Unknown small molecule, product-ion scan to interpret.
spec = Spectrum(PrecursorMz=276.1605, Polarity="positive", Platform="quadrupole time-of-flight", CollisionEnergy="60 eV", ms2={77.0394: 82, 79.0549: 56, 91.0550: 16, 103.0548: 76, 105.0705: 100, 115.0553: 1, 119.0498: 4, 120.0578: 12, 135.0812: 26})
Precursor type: [M+H-NH3]+. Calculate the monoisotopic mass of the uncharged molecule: 292.1787. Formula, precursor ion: C16H22NO3+. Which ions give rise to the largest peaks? 105.0705 C8H9+, 103.0548 C8H7+, 77.0394 C6H5+. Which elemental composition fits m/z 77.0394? C6H5+. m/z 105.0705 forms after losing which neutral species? C8H13NO3. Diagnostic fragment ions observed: 91.0550 = benzyl/tropylium; 77.0394 = phenyl. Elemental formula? C16H24N2O3. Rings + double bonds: 6. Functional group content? amide, methoxy, benzene ring. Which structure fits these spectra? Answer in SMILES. COc1ccccc1C(C)CC(=O)N(CC(N)=O)C(C)C.
